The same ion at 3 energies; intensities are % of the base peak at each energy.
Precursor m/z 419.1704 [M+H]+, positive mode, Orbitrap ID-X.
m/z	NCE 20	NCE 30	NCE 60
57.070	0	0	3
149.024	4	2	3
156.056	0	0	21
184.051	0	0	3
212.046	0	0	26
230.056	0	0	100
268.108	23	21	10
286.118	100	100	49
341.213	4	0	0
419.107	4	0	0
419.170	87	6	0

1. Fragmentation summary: 268.108 C15H14N3O2+; 212.046 C11H6N3O2+; 156.056 C9H6N3+
2. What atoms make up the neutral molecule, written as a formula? C23H22N4O4
3. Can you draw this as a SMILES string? CC(C)Cn1c(=O)c2cc(C(=O)Nc3ccc4c(c3)OCCO4)nn2c2ccccc21
4. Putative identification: N-(2,3-DIHYDRO-1,4-BENZODIOXIN-6-YL)-5-(2-METHYLPROPYL)-4-OXO-4H,5H-PYRAZOLO[1,5-A]QUINOXALINE-2-CARBOXAMIDE
